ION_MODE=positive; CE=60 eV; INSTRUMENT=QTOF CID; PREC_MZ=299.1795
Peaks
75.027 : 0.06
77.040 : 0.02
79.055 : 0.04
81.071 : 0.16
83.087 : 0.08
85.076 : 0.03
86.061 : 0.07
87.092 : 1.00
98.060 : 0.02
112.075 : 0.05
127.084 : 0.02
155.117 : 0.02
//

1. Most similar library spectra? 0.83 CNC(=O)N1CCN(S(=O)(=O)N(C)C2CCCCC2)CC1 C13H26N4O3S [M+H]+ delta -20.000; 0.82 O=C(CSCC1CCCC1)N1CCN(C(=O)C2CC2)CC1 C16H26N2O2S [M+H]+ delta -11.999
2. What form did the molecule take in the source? [M+H]+
3. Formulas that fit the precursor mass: C12H27FN2O3S (-1.4 ppm), C15H26N2O2S (+2.4 ppm), C10H27ClN6S (+5.3 ppm); 20 CHNOPSFCl formulas within 10 ppm
4. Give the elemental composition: C15H26N2O2S
5. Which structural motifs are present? amide; thioether; piperazine
6. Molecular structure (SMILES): C(C)(SCC1CCCC1)C(=O)N1CCN(C(C)=O)CC1
7. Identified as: 1-(4-acetylpiperazin-1-yl)-2-[(cyclopentylmethyl)sulfanyl]propan-1-one
